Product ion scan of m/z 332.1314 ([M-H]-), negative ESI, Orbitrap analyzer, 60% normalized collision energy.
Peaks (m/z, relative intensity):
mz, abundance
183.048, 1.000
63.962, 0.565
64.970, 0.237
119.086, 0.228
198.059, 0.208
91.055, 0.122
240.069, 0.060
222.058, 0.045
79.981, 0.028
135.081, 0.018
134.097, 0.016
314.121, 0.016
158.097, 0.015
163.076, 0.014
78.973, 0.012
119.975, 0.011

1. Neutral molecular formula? C18H23NO3S
2. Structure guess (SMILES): Cc1cc(C)c(S(=O)(=O)NCC(O)Cc2ccccc2)cc1C
